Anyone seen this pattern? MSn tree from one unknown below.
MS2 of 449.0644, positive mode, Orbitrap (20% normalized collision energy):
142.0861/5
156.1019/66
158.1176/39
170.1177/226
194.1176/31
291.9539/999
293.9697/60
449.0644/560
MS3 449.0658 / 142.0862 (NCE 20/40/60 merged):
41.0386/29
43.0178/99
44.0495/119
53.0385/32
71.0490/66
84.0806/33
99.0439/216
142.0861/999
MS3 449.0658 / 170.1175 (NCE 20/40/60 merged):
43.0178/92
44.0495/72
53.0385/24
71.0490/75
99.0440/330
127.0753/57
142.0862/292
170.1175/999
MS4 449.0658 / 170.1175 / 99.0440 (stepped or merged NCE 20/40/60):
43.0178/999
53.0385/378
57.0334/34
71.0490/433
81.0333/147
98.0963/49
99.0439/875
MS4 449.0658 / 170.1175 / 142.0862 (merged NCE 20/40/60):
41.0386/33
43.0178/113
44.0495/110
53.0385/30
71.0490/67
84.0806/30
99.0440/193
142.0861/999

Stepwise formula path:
C19H22BrN4O2S+, minus C12H10BrN3S gives C7H12NO2+
C19H22BrN4O2S+, minus C10H6BrN3S gives C9H16NO2+, minus C4H9N gives C5H7O2+
C19H22BrN4O2S+, minus C10H6BrN3S gives C9H16NO2+, minus C2H4 gives C7H12NO2+
Adduct: [M+H]+
Formula: C19H21BrN4O2S
Smiles: CCOC(=O)C1CCCN(Cc2cn3c(-c4ccc(Br)cc4)nnc3s2)C1
